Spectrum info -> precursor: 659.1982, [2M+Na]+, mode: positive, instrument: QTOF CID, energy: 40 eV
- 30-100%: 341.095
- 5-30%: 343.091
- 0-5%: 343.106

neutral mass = 318.1038
formula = C16H18N2O3S
precursor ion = C32H36N4NaO6S2+
